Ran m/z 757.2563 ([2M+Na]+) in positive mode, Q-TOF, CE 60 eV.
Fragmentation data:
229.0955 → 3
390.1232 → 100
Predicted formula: C20H18FN3O3
Putative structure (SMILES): CC(NC(=O)c1cc2cc(F)ccc2[nH]1)c1cccc(N2CCOC2=O)c1
State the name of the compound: 5-fluoro-N-{1-[3-(2-oxo-1,3-oxazolidin-3-yl)phenyl]ethyl}-1H-indole-2-carboxamide
